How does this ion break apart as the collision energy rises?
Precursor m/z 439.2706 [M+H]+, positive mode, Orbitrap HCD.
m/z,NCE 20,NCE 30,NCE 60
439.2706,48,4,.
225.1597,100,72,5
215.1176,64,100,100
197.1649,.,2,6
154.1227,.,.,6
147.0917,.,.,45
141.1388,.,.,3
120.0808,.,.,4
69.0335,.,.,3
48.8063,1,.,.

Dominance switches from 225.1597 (C12H21N2O2+) to 215.1176 (C13H15N2O+) across the collision energy range.
Formula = C25H34N4O3
Smiles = C1CN(C(=O)C2CC2)c2ccc(N3CC(C(=O)N4CCN(CCCC)CC4)CC3=O)cc21
Name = 4-(4-BUTYLPIPERAZINE-1-CARBONYL)-1-(1-CYCLOPROPANECARBONYL-2,3-DIHYDRO-1H-INDOL-5-YL)PYRROLIDIN-2-ONE
